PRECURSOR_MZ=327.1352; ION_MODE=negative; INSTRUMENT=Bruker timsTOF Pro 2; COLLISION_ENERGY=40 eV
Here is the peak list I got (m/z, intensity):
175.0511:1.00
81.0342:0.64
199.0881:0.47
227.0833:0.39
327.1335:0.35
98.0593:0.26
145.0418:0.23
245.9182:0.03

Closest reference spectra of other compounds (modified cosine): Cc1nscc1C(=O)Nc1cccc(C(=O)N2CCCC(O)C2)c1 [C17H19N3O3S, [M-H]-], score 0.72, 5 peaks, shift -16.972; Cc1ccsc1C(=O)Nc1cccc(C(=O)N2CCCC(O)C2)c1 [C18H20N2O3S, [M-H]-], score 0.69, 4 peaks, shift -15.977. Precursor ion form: [M-H]-. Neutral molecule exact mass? 328.1423. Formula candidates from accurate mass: C18H20N2O4 (+0.5 ppm), C11H20N8O2S (-1.6 ppm), C16H25FN2S2 (-5.6 ppm), C18H21ClN4 (-9.1 ppm); 52 CHNOPSFCl formulas within 10 ppm. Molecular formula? C18H20N2O4. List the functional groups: amide, alcohol, benzene ring, piperidine, furan. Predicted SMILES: Cc1ccoc1C(=O)Nc1cccc(C(=O)N2CCCC(O)C2)c1.
